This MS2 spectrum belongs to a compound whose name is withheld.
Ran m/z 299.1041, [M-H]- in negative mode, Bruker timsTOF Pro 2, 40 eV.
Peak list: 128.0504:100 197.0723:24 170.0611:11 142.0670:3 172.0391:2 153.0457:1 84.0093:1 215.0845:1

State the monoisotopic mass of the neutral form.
300.1110
Report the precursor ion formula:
C16H15N2O4-
Dominant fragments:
197.0723 C12H9N2O-, 170.0611 C11H8NO-, 128.0504 C9H6N-
Identify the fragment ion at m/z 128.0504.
C9H6N-
Proposed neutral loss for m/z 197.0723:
C4H6O3
Formula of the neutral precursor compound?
C16H16N2O4
How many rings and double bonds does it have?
10
Groups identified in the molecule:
carboxylic acid, amide, benzene ring, pyridine, morpholine
Can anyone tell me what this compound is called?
2-[4-(quinoline-6-carbonyl)morpholin-3-yl]acetic acid
In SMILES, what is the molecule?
O=C(O)CC1COCCN1C(=O)c1ccc2ncccc2c1
